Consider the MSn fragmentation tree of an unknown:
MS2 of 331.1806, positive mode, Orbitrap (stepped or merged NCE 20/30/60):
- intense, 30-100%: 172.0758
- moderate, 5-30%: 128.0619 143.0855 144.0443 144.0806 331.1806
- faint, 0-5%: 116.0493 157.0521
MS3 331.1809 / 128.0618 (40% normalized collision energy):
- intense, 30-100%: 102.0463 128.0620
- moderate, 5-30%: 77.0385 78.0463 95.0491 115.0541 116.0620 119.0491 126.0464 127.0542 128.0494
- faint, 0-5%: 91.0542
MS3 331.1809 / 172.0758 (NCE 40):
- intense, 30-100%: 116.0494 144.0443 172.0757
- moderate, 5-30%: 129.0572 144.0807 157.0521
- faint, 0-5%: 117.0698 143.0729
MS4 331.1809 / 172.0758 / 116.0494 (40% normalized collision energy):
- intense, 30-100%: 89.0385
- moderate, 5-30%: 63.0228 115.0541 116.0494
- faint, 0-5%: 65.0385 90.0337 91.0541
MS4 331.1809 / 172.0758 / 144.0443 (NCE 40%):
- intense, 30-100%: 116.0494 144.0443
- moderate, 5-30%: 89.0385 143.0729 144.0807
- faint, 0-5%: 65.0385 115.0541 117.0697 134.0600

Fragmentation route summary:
C22H23N2O+, minus C12H15N2O gives C10H8+
C22H23N2O+, minus C11H13N gives C11H10NO+, minus C3H4O gives C8H6N+
C22H23N2O+, minus C11H13N gives C11H10NO+, minus C2H4 gives C9H6NO+
{"adduct": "[M+H-H2O]+", "formula": "C22H24N2O2", "smiles": "CCn1cc(C(=O)NCC2(C(O)c3ccccc3)CC2)c2ccccc21"}
